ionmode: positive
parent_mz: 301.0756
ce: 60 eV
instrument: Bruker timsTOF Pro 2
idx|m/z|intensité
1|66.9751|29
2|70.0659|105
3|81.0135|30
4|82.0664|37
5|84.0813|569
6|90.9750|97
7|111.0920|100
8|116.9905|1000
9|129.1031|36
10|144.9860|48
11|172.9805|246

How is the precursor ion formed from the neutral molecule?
[M+H]+
Formula:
C13H14ClFN2O3
What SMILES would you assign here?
CN1CCCC(NC(=O)c2cc(F)cc(Cl)c2O)C1=O
